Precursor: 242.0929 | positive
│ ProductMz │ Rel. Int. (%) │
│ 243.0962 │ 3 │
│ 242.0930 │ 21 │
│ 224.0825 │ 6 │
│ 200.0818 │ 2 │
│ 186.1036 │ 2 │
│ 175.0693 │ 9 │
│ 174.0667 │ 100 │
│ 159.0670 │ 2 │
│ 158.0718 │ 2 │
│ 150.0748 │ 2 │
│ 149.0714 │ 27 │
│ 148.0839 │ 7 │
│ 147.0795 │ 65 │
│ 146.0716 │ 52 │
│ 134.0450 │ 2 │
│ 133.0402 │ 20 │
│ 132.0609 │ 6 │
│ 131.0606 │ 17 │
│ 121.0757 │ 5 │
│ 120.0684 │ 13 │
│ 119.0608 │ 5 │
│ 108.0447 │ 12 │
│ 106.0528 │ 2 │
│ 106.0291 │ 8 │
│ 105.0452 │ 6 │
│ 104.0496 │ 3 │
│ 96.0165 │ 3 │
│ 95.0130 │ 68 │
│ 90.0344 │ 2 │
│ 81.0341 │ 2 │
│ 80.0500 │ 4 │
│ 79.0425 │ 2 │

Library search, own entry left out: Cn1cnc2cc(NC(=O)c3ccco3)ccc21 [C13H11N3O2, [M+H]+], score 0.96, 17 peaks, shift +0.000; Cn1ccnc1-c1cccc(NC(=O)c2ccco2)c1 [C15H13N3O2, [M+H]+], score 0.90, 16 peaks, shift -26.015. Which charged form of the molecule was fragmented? [M+H]+. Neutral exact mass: 241.0851. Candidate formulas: C13H11N3O2 (+2.1 ppm), C10H15ClF3N (+4.6 ppm), C8H12ClN7 (+5.6 ppm), C8H11F4N3O (+7.5 ppm), C8H17FNO4P (-9.5 ppm); 13 CHNOPSFCl formulas within 10 ppm. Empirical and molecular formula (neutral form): C13H11N3O2. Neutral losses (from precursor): H2O (water) to 224.0825. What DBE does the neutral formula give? 10. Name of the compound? N-(2-methyl-1H-1,3-benzodiazol-5-yl)furan-2-carboxamide. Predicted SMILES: Cc1nc2cc(NC(=O)c3ccco3)ccc2[nH]1. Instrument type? Bruker timsTOF Pro 2. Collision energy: 40 eV. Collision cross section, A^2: 157.1.
